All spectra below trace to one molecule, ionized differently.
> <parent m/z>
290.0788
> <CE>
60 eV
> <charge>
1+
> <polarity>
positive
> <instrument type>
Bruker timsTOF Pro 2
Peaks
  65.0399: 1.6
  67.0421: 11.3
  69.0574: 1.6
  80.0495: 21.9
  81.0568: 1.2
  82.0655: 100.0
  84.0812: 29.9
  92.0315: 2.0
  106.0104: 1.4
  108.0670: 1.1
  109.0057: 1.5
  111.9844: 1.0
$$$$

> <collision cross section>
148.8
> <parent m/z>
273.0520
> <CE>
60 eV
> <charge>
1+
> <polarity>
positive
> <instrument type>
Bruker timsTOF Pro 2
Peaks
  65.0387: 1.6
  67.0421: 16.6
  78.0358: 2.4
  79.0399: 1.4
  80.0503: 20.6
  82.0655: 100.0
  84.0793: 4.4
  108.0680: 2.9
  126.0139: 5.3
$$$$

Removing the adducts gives 289.0715 from 290.0788 as [M+H]+, 289.0713 from 273.0520 as [M+H-NH3]+.
Formula	C8H14F3N3O3S
Fragments	from the [M+H]+ precursor, 84.0812 C5H10N+, 82.0655 C5H8N+, 80.0495 C5H6N+, 67.0421 C4H5N+
Smiles	O=S(N)(=O)N1CCC(C(=O)NCC(F)(F)F)CC1
